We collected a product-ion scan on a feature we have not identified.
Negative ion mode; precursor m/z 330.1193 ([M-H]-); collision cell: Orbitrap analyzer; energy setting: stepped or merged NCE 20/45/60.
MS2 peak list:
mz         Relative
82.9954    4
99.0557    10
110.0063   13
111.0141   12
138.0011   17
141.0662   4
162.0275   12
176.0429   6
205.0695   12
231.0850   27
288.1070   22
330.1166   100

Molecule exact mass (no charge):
331.1256
Elemental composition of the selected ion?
C13H15F3N5O2-
Formula:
C13H16F3N5O2
double_bond_equivalents:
7
Contained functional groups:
amide; aniline nitrogen; piperazine; pyrimidine; trifluoromethyl
Write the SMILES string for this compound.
CC(=O)NCC(=O)N1CCN(c2cc(C(F)(F)F)ncn2)CC1
